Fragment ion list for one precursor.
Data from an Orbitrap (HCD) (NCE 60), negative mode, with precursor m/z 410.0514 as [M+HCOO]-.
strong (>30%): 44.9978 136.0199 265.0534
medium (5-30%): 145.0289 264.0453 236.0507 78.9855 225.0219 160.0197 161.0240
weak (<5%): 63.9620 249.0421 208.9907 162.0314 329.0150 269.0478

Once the [M+HCOO]- adduct is accounted for, M = 410.0514 - 44.9982 = 365.0532 Da.
How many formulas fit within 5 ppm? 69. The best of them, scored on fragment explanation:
C17H13F2NO4S -0.4 ppm, 97%
C13H12FN7OS2 +0.9 ppm, 100%
C9H17F2N3O6S2 +1.4 ppm, 99%
C20H12FNO3S +2.8 ppm, 99%
C12H11N7O5S -2.8 ppm, 100%
Tied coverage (C17H13F2NO4S / C12H11N7O5S). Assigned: C17H13F2NO4S | -0.4 ppm | RDBE 11
Taking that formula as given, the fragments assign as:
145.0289 C9H5O2-, loss of C9H9F2NO4S
136.0199 C7H3FNO-, loss of C11H11FO5S
78.9855 CH3O2S-, loss of C17H11F2NO4
63.9620 O2S-, loss of C18H14F2NO4
Hit: HIF-2alpha-IN-2, C17H13F2NO4S, CS(=O)(=O)c1ccc(Oc2cc(F)cc(C#N)c2)c2c1C(O)C(F)C2
